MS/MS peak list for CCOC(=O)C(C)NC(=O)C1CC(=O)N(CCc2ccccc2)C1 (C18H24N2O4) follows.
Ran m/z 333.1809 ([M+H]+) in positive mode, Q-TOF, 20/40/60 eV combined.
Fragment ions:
**tall, > 30 %** 105.0701, 134.0969, 333.1817
**medium, 5–30 %** 259.1448, 79.0540, 200.0921, 77.0383, 103.0543, 126.0552
**short, ≤ 5 %** 188.1072, 287.1388, 118.0866, 216.1023, 154.0503, 117.0702
